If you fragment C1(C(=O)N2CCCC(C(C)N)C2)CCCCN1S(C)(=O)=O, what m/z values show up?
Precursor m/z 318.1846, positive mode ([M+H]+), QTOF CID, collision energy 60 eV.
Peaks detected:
- Big peaks, > 30 %: 84.081 162.059
- Mid-size peaks, 5–30 %: 83.073
- Small peaks, ≤ 5 %: 78.985 82.065 112.112
